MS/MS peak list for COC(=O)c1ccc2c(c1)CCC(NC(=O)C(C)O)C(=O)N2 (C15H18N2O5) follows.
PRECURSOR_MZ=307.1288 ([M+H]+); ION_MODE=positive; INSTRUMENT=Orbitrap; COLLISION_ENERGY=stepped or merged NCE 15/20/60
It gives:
| m/z | Abund | ion |
| :--- | :--- | :--- |
| 130.0651 | 20 | C9H8N+ |
| 131.0729 | 23 | C9H9N+ |
| 134.0600 | 2 | C8H8NO+ |
| 146.0964 | 2 | C10H12N+ |
| 158.0600 | 29 | C10H8NO+ |
| 164.0706 | 36 | C9H10NO2+ |
| 174.0551 | 2 | C10H8NO2+ |
| 190.0861 | 63 | C11H12NO2+ |
| 235.1077 | 100 | C12H15N2O3+ |
| 245.0922 | 5 | C13H13N2O3+ |
| 307.1291 | 24 | C15H19N2O5+ |
